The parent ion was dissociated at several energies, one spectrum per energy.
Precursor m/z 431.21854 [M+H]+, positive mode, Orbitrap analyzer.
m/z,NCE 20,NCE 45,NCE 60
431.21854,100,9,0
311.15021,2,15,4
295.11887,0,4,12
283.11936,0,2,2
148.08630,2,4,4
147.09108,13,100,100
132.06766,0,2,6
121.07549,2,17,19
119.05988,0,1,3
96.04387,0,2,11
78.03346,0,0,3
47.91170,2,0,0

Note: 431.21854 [C24H27N6O2+] is the top peak at low CE, replaced by 147.09108 [C9H11N2+] once the energy is high.
Fragments	311.15021 C17H19N4O2+, 295.11887 C16H15N4O2+, 147.09108 C9H11N2+, 121.07549 C7H9N2+
Formula	C24H26N6O2
Smiles	COc1ccc(-c2cc3nc(C)cc(N4CCN(c5ccccn5)CC4)n3n2)cc1OC
